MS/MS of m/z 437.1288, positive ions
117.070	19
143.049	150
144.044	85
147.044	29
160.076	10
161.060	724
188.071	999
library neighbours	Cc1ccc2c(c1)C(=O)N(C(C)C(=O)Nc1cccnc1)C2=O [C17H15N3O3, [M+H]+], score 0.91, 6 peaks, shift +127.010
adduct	[M+NH4]+
formula	C19H18FN3O5S
precursor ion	C19H22FN4O5S+
fragments	188.071 C11H10NO2+; 144.044 C9H6NO+; 143.049 C10H7O+
rdbe	12
groups	amide, imide, aniline nitrogen, sulfonamide, benzene ring, aryl fluoride
smiles	Cc1ccc2c(c1)C(=O)N(C(C)C(=O)Nc1ccc(F)c(NS(C)(=O)=O)c1)C2=O
instrument	Orbitrap ID-X
collision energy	NCE 60
